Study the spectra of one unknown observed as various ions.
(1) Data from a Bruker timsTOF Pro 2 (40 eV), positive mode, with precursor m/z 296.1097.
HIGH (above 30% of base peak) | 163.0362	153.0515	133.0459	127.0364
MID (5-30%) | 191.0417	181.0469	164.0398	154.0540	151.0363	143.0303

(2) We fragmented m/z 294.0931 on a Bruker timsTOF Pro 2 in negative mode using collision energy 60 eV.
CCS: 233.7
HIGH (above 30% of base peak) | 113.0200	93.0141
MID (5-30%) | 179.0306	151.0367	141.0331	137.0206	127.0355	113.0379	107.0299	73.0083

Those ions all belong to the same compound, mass 295.1024 from 296.1097 as [M+H]+; 295.1004 from 294.0931 as [M-H]-.
Assigned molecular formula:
C15H15F2NO3
Can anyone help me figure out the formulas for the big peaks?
from the [M-H]- precursor, 137.0206 C8H3F2-, 113.0379 C9H5-, 113.0200 C6H3F2-, 93.0141 C6H2F-, 73.0083 C6H-
What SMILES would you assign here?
O=C(O)CN(C(=O)C1CC1c1ccc(F)c(F)c1)C1CC1
